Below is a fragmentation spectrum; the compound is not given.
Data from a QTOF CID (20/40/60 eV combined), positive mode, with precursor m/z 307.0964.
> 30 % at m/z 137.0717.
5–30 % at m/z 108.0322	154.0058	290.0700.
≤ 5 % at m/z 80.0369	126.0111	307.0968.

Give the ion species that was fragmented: [M+H]+
Which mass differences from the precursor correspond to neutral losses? H3N (ammonia) to 290.0700
Empirical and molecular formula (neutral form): C14H15ClN4O2
Compound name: N-(3-carbamoyl-4-chlorophenyl)-3-propyl-1H-pyrazole-5-carboxamide
Annotation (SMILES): CCCc1cc(C(=O)Nc2ccc(Cl)c(C(N)=O)c2)[nH]n1
